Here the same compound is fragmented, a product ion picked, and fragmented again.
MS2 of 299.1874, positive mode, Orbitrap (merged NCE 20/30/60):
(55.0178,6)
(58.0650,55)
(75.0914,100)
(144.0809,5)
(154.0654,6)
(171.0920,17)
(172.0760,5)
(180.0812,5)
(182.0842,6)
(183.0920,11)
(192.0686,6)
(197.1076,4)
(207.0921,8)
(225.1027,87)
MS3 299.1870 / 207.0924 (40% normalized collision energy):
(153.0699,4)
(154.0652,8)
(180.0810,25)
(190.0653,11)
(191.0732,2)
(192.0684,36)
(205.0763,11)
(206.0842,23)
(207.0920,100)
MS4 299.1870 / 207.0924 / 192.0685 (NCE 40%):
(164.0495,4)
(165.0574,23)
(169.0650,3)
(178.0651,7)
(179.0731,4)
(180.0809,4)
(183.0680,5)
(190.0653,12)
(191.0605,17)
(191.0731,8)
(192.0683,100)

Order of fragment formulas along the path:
C17H23N4O+, minus C3H12N2O gives C14H11N2+, minus CH3 gives C13H8N2+
{"adduct": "[M+H]+", "formula": "C17H22N4O", "class": "Organoheterocyclic compounds > Pyrroles > Substituted pyrroles", "smiles": "C=CC(=O)Nc1cccc(-c2c[nH]cc2CN(C)CCN)c1"}
